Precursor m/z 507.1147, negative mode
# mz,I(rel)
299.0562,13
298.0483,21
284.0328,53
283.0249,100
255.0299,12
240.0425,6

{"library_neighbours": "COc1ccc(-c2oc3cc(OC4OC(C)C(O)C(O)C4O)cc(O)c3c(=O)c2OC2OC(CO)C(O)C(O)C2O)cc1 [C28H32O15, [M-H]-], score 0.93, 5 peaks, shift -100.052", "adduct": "[M+HCOO]-", "neutral_mass": "462.1162", "formula": "C22H22O11", "fragments": "298.0483 C16H10O6-, 284.0328 C15H8O6-, 283.0249 C15H7O6-", "np_class": "Shikimates and Phenylpropanoids; Isoflavonoids; Isoflavones", "smiles": "COc1c(OC2OC(CO)C(O)C(O)C2O)cc2occ(-c3ccc(O)cc3)c(=O)c2c1O", "name": "Tectoridin", "instrument": "Orbitrap ID-X", "collision_energy": "60% (normalized)"}
